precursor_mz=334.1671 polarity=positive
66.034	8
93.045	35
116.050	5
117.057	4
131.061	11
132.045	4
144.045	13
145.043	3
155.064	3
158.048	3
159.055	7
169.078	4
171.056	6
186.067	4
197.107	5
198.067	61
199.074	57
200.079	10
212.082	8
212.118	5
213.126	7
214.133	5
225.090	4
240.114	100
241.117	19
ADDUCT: [M+H]+
CANDIDATE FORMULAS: C19H19N5O (+2.6 ppm), C15H27NO5S (-3.5 ppm), C14H25FN3O3P (-5.8 ppm), C8H25ClFN9S (-8.4 ppm); 36 CHNOPSFCl formulas within 10 ppm
FORMULA: C19H19N5O
SMILES: Cc1cnc(C(=O)Nc2cccc(-c3cn4c(n3)CCCC4)c2)cn1
NAME: N-(3-{5H,6H,7H,8H-imidazo[1,2-a]pyridin-2-yl}phenyl)-5-methylpyrazine-2-carboxamide
INSTRUMENT: Bruker timsTOF Pro 2
COLLISION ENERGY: 60 eV
CCS: 190.0
